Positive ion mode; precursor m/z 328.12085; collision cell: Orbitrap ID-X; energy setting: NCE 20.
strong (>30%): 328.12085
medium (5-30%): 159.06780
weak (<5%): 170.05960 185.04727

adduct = [M+H]+
formula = C18H18ClN3O
fragments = 185.04727 C8H10ClN2O+, 159.06780 C7H12ClN2+
smiles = CCCc1nn(C)c(C(=O)Nc2cccc3ccccc23)c1Cl
